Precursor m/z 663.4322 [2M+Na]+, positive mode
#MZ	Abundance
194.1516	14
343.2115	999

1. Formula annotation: C17H28N4O2
2. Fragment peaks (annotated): 343.2115 C17H28N4NaO2+
3. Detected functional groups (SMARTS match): methoxy, urea, pyrimidine
4. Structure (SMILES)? c1(CNC(=O)N(C)C2CC(OC)C2(CC)CC)ccnc(C)n1
5. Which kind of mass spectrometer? Bruker timsTOF Pro 2
6. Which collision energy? 40 eV
7. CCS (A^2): 257.8
